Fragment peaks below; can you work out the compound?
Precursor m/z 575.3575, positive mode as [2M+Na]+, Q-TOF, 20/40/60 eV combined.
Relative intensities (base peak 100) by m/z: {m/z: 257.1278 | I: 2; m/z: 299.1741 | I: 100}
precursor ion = C32H48N4NaO4+
formula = C16H24N2O2
rdbe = 6
smiles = CCC1(CC)CN(C(=O)c2ccc(OC(C)C)cn2)C1
